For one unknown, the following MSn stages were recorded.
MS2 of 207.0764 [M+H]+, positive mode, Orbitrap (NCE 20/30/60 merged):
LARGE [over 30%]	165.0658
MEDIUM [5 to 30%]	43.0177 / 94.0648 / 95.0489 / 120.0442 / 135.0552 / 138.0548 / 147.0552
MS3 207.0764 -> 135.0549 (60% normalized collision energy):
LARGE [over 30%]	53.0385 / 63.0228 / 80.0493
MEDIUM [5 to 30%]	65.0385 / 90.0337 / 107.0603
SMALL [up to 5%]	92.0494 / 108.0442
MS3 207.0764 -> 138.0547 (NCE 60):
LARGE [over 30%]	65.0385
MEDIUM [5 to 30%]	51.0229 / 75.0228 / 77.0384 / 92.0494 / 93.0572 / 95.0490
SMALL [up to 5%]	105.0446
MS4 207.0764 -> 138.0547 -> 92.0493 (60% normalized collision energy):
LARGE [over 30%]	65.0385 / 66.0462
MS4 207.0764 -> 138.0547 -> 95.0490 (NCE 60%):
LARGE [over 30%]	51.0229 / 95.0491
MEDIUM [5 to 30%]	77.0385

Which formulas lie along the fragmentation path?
C10H11N2O3+ -(C3H4O2)-> C7H7N2O+
C10H11N2O3+ -(C3H3NO)-> C7H8NO2+ -(CH2O2)-> C6H6N+
C10H11N2O3+ -(C3H3NO)-> C7H8NO2+ -(CHNO)-> C6H7O+
Question: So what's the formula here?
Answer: C10H10N2O3
Question: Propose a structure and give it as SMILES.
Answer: O=C1CCNc2ccc(C(=O)O)cc2N1
